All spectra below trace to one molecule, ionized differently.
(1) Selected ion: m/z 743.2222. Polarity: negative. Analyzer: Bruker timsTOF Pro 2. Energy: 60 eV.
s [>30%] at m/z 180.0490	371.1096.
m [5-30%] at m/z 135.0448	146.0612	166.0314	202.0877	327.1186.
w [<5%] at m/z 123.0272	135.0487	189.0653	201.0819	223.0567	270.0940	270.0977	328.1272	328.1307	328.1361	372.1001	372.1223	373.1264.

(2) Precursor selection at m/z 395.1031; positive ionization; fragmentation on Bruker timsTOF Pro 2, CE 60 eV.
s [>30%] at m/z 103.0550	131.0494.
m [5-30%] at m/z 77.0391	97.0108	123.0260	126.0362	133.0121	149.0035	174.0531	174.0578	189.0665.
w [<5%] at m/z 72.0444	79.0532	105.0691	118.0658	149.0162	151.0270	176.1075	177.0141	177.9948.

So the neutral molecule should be 372.1147 from 743.2222 as [2M-H]-; 372.1139 from 395.1031 as [M+Na]+.
- Best-fit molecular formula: C19H20N2O4S
- What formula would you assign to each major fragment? from the [2M-H]- precursor, 202.0877 C12H12NO2-; 180.0490 C9H10NOS-; 146.0612 C9H8NO-; 135.0448 C8H7O2-
- Structure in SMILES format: CN1C(=O)CC(C(=O)NCCc2ccc(C(=O)O)cc2)C1c1cccs1
